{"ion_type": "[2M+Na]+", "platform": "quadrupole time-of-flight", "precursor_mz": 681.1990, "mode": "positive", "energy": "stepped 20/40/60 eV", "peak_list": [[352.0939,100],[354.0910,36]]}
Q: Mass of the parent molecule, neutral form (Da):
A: 329.1043
Q: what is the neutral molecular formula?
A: C16H16ClN5O
Q: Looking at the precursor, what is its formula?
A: C32H32Cl2N10NaO2+
